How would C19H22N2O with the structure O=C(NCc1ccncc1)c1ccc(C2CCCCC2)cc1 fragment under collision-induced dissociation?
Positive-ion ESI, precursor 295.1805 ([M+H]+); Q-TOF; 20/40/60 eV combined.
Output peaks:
- Big peaks: 187.112 [C13H15O+],295.181 [C19H23N2O+]
- Mid-size peaks: 91.054 [C7H7+],105.034 [C7H5O+],117.070 [C9H9+]
- Small peaks: 77.039 [C6H5+],80.050 [C5H6N+],105.070 [C8H9+],107.061 [C6H7N2+],115.055 [C9H7+],129.070 [C10H9+],131.086 [C10H11+],159.117 [C12H15+]
